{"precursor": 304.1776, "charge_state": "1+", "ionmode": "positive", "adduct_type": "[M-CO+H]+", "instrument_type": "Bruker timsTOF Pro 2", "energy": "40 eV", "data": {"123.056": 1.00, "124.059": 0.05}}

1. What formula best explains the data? C16H21N5O3
2. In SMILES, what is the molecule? CN1C(=O)CC(NCC(=O)NCc2ccco2)C1c1ccnn1C
3. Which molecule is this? N-[(furan-2-yl)methyl]-2-{[(2R,3R)-1-methyl-2-(1-methyl-1H-pyrazol-5-yl)-5-oxopyrrolidin-3-yl]amino}acetamide
